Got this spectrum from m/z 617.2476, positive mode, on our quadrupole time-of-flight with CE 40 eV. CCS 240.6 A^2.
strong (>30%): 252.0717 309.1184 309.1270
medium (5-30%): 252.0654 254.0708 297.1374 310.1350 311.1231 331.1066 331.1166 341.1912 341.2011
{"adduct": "[2M+H]+", "formula": "C15H20N2O3S", "precursor_ion": "C30H41N4O6S2+", "smiles": "CCN1CC(C(=O)N2CCOC(c3cccs3)C2)CC1=O"}
